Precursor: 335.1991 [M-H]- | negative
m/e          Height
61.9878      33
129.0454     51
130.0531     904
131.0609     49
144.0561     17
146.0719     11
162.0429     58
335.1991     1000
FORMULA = C19H24N6
GROUPS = secondary amine; benzene ring; piperidine; imidazole; pyrimidine
SMILES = CCc1cc(N2CCC(NCc3ccc4nc[nH]c4c3)CC2)ncn1
INSTRUMENT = Orbitrap ID-X
COLLISION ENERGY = NCE 20/60 merged
